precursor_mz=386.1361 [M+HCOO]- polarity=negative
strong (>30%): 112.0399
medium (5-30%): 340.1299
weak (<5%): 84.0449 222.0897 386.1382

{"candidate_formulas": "C18H19N3O4 (+1.0 ppm), C15H20FN3O5 (-2.4 ppm), C16H24FN3S2 (-4.9 ppm), C17H22F2NO2P (+6.7 ppm); 57 CHNOPSFCl formulas within 10 ppm", "formula": "C18H19N3O4", "fragments": "340.1299 C18H18N3O4-; 112.0399 C5H6NO2-", "smiles": "CNC(=O)C1CC(=O)N(C2CN(C(=O)c3cc4ccccc4o3)C2)C1", "instrument": "Bruker timsTOF Pro 2", "collision_energy": "20 eV", "ccs": "193.9"}
